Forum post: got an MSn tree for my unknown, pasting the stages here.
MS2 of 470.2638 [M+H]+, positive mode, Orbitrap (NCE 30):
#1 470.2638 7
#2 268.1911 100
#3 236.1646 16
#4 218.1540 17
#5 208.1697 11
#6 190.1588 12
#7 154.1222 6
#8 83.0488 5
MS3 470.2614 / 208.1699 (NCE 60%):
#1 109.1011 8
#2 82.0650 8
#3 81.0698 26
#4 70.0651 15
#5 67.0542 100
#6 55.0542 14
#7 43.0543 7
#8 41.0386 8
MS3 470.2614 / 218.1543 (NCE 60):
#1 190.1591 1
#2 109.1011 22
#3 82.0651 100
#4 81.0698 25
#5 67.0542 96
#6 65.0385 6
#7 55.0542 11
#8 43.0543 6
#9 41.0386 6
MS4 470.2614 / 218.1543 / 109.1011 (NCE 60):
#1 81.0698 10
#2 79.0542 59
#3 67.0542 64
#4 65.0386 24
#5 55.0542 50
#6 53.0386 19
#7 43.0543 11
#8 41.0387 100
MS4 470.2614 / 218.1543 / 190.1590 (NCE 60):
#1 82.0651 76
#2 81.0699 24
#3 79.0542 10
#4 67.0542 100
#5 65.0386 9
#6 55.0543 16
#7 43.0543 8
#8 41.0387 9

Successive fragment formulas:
C24H35F3N3O3+, minus C11H13F3N2O2 gives C13H22NO+
C24H35F3N3O3+, minus C10H15F3N2O2 gives C14H20NO+, minus C6H7NO gives C8H13+
C24H35F3N3O3+, minus C10H15F3N2O2 gives C14H20NO+, minus CO gives C13H20N+
{"formula": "C24H34F3N3O3", "smiles": "COC1COCCC1NC1CCC(C(=O)N2CCc3ncc(C(F)(F)F)cc3C2)(C(C)C)C1"}
